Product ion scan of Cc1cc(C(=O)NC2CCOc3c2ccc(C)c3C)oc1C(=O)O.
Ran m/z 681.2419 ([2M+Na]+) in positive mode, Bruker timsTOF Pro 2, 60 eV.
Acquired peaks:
M/Z: 120.0792,131.0840,161.0977,192.0271,193.1003,352.1138
int: 7,6,50,100,3,82
ion: -,-,C11H13O+,C7H7NNaO4+,-,C18H19NNaO5+
CCS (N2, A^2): 259.6
